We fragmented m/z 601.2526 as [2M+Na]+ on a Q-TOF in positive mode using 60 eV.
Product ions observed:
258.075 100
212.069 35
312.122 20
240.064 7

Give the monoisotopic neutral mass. 289.1314
Proposed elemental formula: C16H19NO4
Peak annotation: 312.122 C16H19NNaO4+, 258.075 C12H13NNaO4+, 240.064 C12H11NNaO3+, 212.069 C11H11NNaO2+
Molecular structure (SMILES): C1CC1COC(=O)C(C)(O)CN1Cc2ccccc2C1=O
Molecule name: cyclopropylmethyl 2-hydroxy-2-methyl-3-(1-oxo-2,3-dihydro-1H-isoindol-2-yl)propanoate
